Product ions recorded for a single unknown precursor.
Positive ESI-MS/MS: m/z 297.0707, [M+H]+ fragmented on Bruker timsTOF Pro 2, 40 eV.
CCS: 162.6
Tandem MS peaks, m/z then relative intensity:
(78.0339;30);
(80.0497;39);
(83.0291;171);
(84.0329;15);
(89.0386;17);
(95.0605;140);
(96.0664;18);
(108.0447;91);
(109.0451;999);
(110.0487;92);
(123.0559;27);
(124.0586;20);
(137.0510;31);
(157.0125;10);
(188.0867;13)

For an [M+H]+ ion, the uncharged species has mass 297.0707 - 1.0073 = 296.0634 Da.
Note: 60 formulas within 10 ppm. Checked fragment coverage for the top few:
C13H13FN2O3S +1.1 ppm, 100%
C10H14F2N2O4S -2.7 ppm, 100%
C8H14ClFN6OS +4.0 ppm, 100%
C10H11F3N2O5 +4.8 ppm, 100%
C9H12F3N4O2P -5.3 ppm, 100%
No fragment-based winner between C13H13FN2O3S and C10H11F3N2O5; C13H13FN2O3S is assigned (+1.1 ppm, RDBE 8).
What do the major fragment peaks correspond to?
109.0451 C7H6F+, loss of C6H8N2O3S; fluorobenzyl
108.0447 C6H6NO+, loss of C7H8FNO2S
95.0605 C5H7N2+, loss of C8H7FO3S
80.0497 C5H6N+, loss of C8H8FNO3S
Fragment-to-structure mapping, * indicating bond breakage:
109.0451 *c1ccc(C)c(F)c1
108.0447 *c1nocc1C1CC1
The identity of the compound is Cc1ccc(S(=O)(=O)Nc2nocc2C2CC2)cc1F, formula C13H13FN2O3S.
